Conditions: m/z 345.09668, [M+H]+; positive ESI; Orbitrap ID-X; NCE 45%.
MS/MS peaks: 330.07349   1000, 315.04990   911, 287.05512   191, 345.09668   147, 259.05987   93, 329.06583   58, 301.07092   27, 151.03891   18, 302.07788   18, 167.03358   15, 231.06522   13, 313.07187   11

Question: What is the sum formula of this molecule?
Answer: C18H16O7
Question: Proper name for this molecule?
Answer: Ayanin
Question: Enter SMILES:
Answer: COc1cc(O)c2c(=O)c(OC)c(-c3ccc(OC)c(O)c3)oc2c1
